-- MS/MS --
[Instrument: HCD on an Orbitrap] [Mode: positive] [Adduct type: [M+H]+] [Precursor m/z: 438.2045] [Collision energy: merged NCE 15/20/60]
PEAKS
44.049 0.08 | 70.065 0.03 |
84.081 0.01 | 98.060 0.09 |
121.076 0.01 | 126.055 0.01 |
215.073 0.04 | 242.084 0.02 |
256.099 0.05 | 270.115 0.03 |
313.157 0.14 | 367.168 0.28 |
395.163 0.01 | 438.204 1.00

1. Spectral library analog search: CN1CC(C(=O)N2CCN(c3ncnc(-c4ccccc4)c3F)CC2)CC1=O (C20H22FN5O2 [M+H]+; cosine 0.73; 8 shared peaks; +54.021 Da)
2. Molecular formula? C22H24FN7O2
3. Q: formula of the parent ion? C22H25FN7O2+
4. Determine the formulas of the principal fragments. 367.168 C19H20FN6O+, 313.157 C16H18FN6+, 256.099 C13H11FN5+, 98.060 C5H8NO+, 44.049 C2H6N+
5. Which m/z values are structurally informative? 70.065 = pyrrolinium (proline/pyrrolidine immonium)
6. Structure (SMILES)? CN1CC(C(=O)N2CCCN(c3ccc4nnc(-c5cccc(F)c5)n4n3)CC2)CC1=O
